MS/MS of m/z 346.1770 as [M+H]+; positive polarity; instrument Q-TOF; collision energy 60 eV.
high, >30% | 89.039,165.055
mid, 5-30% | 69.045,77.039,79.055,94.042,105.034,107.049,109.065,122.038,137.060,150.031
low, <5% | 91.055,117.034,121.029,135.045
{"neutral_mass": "345.1689", "precursor_ion": "C18H24N3O4+", "fragments": "165.055 C9H9O3+, 109.065 C7H9O+, 107.049 C7H7O+, 89.039 C7H5+, 77.039 C6H5+", "diagnostic_ions": "135.045 = methylenedioxybenzyl or methoxybenzoyl; 105.034 = benzoyl; 91.055 = benzyl/tropylium; 77.039 = phenyl", "formula": "C18H23N3O4", "rdbe": "9", "groups": "amide, alcohol, methoxy, benzene ring, imidazole", "smiles": "COc1cc(CO)ccc1C(=O)NC1CC(Cn2ccnc2)CC1O"}
